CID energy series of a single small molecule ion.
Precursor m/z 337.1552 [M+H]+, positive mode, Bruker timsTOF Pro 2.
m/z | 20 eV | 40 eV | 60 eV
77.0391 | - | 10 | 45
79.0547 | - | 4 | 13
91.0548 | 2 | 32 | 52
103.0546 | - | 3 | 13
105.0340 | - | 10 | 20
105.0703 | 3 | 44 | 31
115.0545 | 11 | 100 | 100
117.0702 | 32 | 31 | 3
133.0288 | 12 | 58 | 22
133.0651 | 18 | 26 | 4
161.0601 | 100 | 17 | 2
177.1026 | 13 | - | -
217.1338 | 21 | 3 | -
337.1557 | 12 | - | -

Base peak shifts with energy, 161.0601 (C10H9O2+) first, then 115.0545 (C9H7+) at the top of the ramp.
fragments: 217.1338 C13H17N2O+, 177.1026 C10H13N2O+, 161.0601 C10H9O2+, 133.0651 C9H9O+, 133.0288 C8H5O2+, 117.0702 C9H9+, 115.0545 C9H7+, 105.0703 C8H9+
formula: C20H20N2O3
smiles: CN1C(=O)CCN(C(=O)c2ccccc2OC2CC2)c2ccccc21
